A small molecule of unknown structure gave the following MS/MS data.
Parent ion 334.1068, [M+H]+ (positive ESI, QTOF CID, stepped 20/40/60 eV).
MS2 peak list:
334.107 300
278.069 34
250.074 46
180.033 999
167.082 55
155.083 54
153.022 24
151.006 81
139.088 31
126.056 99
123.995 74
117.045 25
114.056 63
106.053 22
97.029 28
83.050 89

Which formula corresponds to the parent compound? C15H16ClN5O2. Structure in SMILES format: Cc1noc(C2OCCC2CNc2nc(C)c(C#N)cc2Cl)n1.
